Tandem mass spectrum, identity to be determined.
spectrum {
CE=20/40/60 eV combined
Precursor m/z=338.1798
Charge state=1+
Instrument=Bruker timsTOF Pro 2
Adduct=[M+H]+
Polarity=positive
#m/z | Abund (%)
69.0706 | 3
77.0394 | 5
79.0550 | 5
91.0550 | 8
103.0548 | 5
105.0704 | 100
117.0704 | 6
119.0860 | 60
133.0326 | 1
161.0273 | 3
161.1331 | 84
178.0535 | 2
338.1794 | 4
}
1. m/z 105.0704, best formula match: C8H9+
2. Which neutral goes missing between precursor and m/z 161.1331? C6H11NO3S
3. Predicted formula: C18H27NO3S
4. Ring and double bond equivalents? 6
5. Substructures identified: amide; sulfone; benzene ring
6. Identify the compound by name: N-[2,2-dimethyl-1-(3-methylphenyl)propyl]-1,1-dioxo-1lambda6-thiane-4-carboxamide
7. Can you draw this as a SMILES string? N(C(=O)C1CCS(=O)(=O)CC1)C(c1cccc(C)c1)C(C)(C)C
